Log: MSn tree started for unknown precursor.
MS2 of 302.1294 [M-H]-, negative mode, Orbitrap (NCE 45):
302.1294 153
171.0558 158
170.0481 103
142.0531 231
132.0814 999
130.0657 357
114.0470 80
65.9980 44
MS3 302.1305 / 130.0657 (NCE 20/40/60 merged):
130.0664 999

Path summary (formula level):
C19H16N3O-, minus C10H8N2O gives C9H8N-
{"formula": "C19H17N3O", "smiles": "CC1CN(C(=O)c2cn[nH]c2-c2ccccc2)c2ccccc21"}
